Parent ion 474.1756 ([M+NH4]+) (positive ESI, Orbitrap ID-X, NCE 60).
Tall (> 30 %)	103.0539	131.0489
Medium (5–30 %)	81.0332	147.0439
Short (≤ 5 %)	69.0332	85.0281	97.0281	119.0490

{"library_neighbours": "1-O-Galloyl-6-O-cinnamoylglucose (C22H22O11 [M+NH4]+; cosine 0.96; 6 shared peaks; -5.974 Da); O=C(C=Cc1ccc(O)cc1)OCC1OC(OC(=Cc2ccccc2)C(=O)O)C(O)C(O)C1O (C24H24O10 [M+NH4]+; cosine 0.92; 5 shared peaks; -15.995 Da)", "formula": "C24H24O9", "fragments": "131.0489 C9H7O+, 103.0539 C8H7+, 81.0332 C5H5O+", "class": "Cinnamic acids and derivatives / Cinnamic acid esters", "smiles": "O=C(C=Cc1ccc(O)cc1)OCC1OC(OC(=O)C=Cc2ccccc2)C(O)C(O)C1O"}
